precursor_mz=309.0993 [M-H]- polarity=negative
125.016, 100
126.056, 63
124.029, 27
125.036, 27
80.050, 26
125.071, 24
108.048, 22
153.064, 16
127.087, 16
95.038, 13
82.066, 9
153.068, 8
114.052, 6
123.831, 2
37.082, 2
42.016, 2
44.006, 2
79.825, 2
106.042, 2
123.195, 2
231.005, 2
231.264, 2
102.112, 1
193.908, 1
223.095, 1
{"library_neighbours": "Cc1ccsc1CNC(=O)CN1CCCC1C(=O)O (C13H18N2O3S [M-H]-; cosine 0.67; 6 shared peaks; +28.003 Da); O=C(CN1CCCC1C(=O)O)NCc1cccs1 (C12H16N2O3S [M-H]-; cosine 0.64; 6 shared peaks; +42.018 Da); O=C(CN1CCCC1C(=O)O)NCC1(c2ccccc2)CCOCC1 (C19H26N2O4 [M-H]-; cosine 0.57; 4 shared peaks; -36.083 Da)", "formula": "C15H19ClN2O3", "precursor_ion": "C15H18ClN2O3-", "fragments": "126.056 C6H8NO2-; 125.036 C5H5N2O2-; 125.016 C7H6Cl-", "smiles": "O=C(CN1CCCC1C(=O)O)NCCc1ccc(Cl)cc1", "instrument": "Bruker timsTOF Pro 2", "collision_energy": "60 eV", "ccs": "173.9"}
